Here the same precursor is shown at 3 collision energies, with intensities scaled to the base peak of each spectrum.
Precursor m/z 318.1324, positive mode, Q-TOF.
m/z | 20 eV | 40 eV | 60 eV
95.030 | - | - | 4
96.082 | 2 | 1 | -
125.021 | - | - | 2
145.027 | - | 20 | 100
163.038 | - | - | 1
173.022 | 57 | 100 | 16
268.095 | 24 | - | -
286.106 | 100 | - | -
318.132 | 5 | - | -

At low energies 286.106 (C14H15F3NO2+) dominates the spectrum; 145.027 (C7H4F3+) does so at high energies.
- Which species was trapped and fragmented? [M+H]+
- Identify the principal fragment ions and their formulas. 286.106 C14H15F3NO2+, 268.095 C14H13F3NO+, 173.022 C8H4F3O+, 145.027 C7H4F3+
- Candidate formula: C15H18F3NO3
- Deduced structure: COC1(CO)CCN(C(=O)c2cccc(C(F)(F)F)c2)CC1
- Proper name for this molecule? {4-methoxy-1-[3-(trifluoromethyl)benzoyl]piperidin-4-yl}methanol
